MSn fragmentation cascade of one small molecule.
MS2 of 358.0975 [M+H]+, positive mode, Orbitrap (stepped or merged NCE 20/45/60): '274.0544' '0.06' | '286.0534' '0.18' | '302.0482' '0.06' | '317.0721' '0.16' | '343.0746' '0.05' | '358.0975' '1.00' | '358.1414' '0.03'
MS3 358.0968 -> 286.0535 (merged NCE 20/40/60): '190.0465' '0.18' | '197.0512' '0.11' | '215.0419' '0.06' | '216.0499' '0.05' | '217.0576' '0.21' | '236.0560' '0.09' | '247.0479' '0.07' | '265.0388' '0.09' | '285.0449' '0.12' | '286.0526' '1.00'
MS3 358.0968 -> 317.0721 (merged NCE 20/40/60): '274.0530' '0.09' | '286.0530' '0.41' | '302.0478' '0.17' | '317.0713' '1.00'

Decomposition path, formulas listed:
C16H13F5N3O+ -(C2H3N)-> C14H10F5N2O+
{"formula": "C16H12F5N3O", "smiles": "COc1ccc(-c2c(C)nn3c(C(F)(F)F)cc(C)nc23)c(F)c1F"}
